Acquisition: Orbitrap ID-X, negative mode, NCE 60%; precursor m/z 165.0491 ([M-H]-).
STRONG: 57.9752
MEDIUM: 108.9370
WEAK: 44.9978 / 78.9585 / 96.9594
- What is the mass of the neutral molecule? 166.0565
- Which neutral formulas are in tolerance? C8H10N2S (-0.6 ppm), C7H12ClFO (+1.8 ppm), C6H12FO2P (+2.9 ppm)
- what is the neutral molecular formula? C8H10N2S
- Can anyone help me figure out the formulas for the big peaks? 57.9752 CNS-
- How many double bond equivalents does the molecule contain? 5
